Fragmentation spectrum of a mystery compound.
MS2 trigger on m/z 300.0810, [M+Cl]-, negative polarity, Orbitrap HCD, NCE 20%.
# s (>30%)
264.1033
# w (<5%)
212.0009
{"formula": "C14H16FNO3", "smiles": "C1C(NC(=O)c2cc(F)ccc2C)CCC1C(=O)O"}
